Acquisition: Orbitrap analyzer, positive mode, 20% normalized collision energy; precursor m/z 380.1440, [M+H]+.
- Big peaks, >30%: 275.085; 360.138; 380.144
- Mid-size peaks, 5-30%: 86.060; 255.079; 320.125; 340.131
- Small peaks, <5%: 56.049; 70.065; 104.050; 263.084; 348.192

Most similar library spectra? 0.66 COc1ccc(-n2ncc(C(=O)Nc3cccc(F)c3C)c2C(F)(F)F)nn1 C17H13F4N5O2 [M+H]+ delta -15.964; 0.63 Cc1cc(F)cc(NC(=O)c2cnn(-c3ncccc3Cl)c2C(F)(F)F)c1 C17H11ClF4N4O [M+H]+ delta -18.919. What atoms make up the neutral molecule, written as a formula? C16H16F3N7O. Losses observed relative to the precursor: FH (hydrogen fluoride) to 360.138. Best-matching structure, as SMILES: N(c1cnc(C#N)cn1)c1cc(NCC2CNCCO2)c(C(F)(F)F)cn1.
